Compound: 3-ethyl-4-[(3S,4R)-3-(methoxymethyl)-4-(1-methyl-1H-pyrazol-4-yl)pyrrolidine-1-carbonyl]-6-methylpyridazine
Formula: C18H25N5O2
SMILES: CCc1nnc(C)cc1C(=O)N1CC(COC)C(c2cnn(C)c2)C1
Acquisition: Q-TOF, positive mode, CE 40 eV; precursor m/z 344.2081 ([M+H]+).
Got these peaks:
intense (>30%):
151.0872 [C8H11N2O+]
moderate (5-30%):
77.0389, 110.0604 [C6H8NO+], 121.0765 [C7H9N2+], 123.0920 [C7H11N2+], 149.0716 [C8H9N2O+], 196.1454 [C10H18N3O+], 344.2082 [C18H26N5O2+]
faint (<5%):
95.0607 [C5H7N2+], 135.0918 [C8H11N2+], 162.1029 [C9H12N3+], 167.1189 [C9H15N2O+]
